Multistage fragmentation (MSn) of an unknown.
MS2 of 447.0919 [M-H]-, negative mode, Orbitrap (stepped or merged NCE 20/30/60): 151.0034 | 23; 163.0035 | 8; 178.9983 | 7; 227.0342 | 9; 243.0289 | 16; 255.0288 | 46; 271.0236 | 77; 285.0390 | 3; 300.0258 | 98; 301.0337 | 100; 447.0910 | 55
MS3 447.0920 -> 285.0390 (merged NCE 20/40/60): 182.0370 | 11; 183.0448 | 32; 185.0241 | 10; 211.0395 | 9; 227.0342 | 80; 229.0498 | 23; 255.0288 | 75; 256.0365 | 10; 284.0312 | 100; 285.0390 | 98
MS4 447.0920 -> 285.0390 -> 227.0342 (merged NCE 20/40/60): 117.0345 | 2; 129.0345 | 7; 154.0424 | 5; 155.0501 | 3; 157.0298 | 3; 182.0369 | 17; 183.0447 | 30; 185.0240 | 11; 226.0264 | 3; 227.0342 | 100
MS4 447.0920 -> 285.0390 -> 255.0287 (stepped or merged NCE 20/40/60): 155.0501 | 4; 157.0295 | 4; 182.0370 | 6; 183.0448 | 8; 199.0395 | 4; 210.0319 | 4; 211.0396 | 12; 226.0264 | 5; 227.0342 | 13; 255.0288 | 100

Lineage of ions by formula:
C21H19O11- -(C6H10O5)-> C15H9O6- -(C2H2O2)-> C13H7O4-
C21H19O11- -(C6H10O5)-> C15H9O6- -(CH2O)-> C14H7O5-
Question: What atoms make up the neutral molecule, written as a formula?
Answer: C21H20O11
Question: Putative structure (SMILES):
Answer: CC1OC(Oc2c(-c3ccc(O)c(O)c3)oc3cc(O)cc(O)c3c2=O)C(O)C(O)C1O
Question: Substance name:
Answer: quercitrin
